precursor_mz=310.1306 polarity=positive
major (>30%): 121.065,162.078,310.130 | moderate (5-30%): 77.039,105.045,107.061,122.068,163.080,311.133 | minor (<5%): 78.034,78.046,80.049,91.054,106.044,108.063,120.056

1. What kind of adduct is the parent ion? [M+H]+
2. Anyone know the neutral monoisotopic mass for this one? 309.1226
3. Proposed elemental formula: C16H15N5O2
4. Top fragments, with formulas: 162.078 C7H8N5+; 121.065 C8H9O+; 91.054 C7H7+; 80.049 C5H6N+; 77.039 C6H5+
5. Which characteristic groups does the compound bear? amide, methoxy, benzene ring, pyridine
6. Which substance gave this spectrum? 2-(4-methoxyphenyl)-N-[5-(pyridin-2-yl)-4H-1,2,4-triazol-3-yl]acetamide
7. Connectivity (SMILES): c1cc(CC(=O)Nc2nnc(-c3ccccn3)[nH]2)ccc1OC
8. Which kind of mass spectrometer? Bruker timsTOF Pro 2
9. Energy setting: 20/40/60 eV combined
10. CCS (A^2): 177.3
